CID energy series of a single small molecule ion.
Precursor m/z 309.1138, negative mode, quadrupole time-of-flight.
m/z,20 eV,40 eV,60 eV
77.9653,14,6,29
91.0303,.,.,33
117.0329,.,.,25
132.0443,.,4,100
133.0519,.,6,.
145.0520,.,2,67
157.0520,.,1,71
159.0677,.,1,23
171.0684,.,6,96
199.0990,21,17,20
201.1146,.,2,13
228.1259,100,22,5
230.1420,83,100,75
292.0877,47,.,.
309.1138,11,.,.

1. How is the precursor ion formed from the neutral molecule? [M-H]-
2. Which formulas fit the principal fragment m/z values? 292.0877 C12H14N5O2S-; 230.1420 C12H16N5-; 228.1259 C12H14N5-; 201.1146 C11H13N4-; 199.0990 C11H11N4-; 171.0684 C9H7N4-; 159.0677 C8H7N4-; 157.0520 C8H5N4-
3. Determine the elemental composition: C12H18N6O2S
4. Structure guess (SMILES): c1(N2CCCC(CNS(N)(=O)=O)C2)ncnc2[nH]ccc12
5. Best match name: N-[(1-{7H-pyrrolo[2,3-d]pyrimidin-4-yl}piperidin-3-yl)methyl]aminosulfonamide
